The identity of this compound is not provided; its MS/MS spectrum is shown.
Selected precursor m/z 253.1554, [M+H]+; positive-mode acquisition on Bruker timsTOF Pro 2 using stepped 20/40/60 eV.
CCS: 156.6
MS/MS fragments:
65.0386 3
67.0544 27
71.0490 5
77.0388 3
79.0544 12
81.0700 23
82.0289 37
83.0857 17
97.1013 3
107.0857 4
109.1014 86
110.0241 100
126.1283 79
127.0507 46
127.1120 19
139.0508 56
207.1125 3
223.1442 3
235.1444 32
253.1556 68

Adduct [M+H]+ -> M = 253.1554 - 1.0073 = 252.1481 Da
Within 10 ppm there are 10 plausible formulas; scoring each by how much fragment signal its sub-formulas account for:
C13H20N2O3 +2.9 ppm, 100%
C11H22F2N2S +3.8 ppm, 42%
C8H21ClN6O +6.3 ppm, 57%
C11H17FN6 -6.9 ppm, 46%
Fragment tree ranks C13H20N2O3 first (+2.9 ppm, RDBE 5).
Diagnostic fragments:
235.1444 C13H19N2O2+, loss of water (H2O)
139.0508 C6H7N2O2+, loss of C7H14O
127.0507 C5H7N2O2+, loss of C8H14O
126.1283 C8H16N+, loss of C5H5NO3
110.0241 C5H4NO2+, loss of C8H17NO
109.1014 C8H13+, loss of C5H8N2O3
82.0289 C4H4NO+, loss of C9H17NO2
81.0700 C6H9+, loss of C7H12N2O3
67.0544 C5H7+, loss of C8H14N2O3
Final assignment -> 2-(1,2-oxazol-3-yl)-N-{[(2R,3R)-2-(propan-2-yl)oxolan-3-yl]methyl}acetamide, C13H20N2O3, C(C)(C)C1OCCC1CNC(=O)Cc1ccon1
